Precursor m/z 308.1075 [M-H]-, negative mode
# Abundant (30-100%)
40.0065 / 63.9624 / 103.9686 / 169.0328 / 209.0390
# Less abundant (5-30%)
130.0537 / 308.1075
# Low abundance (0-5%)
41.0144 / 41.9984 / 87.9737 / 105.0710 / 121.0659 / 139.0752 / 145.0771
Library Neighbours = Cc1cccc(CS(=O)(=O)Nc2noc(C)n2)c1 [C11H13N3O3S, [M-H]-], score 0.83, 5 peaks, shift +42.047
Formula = C14H19N3O3S
Smiles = CCc1ccccc1S(=O)(=O)Nc1nnc(C(C)(C)C)o1
Instrument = Orbitrap ID-X, MSn scans merged into one pseudo-MS2
Collision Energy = stepped or merged NCE 20/30/40/60
